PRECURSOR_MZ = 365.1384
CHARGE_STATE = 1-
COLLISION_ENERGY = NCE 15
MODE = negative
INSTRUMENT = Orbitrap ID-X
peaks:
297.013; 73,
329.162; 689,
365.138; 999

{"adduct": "[M+Cl]-", "neutral_mass": "330.1692", "candidate_formulas": "C17H22N4O3 (-0.6 ppm), C9H26N6O5S (+1.4 ppm), C10H22N10OS (-2.7 ppm); 21 CHNOPSFCl formulas within 5 ppm", "formula": "C17H22N4O3", "smiles": "CC(NC(=O)Cn1cc(C2(O)CCOCC2)nn1)c1ccccc1"}
